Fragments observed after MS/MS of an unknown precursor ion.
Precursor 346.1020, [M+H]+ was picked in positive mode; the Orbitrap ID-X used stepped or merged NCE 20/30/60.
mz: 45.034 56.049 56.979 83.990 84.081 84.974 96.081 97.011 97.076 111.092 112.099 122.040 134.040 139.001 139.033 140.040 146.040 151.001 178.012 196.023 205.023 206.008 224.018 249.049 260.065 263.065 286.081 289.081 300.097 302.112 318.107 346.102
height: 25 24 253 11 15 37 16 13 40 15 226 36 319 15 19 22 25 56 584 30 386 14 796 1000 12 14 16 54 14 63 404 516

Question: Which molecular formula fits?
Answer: C17H16FN3O2S
Question: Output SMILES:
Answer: O=C(c1csc(-c2ccc(F)cc2)n1)N1CCN(C2CC2)C(=O)C1
